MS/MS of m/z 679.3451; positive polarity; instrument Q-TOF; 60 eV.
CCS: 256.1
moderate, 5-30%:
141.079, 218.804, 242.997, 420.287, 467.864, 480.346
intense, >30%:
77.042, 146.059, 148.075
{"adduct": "[2M+H]+", "formula": "C18H21N5O2", "precursor_ion": "C36H43N10O4+", "groups": "amide, secondary amine, benzene ring, piperazine", "smiles": "O=C(C1NCCOc2ccccc21)N1CCN(c2cnccn2)CC1"}
